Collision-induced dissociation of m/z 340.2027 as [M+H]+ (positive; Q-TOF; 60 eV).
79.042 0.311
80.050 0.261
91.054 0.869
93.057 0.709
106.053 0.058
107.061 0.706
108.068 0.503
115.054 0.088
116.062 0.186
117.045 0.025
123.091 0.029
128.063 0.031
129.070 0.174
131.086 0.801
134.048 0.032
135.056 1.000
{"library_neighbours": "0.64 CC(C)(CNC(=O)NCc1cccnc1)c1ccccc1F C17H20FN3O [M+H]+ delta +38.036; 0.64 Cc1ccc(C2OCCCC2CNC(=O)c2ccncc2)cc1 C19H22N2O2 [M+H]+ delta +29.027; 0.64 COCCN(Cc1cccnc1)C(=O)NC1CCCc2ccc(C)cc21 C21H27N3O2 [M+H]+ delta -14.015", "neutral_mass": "339.1947", "formula": "C20H25N3O2", "fragments": "135.056 C7H7N2O+; 131.086 C10H11+; 108.068 C6H8N2+; 107.061 C6H7N2+; 93.057 C6H7N+; 91.054 C7H7+; 80.050 C5H6N+; 79.042 C5H5N+", "smiles": "O=C(NCc1ccncc1)N(CCCO)C1CCCc2ccccc21"}
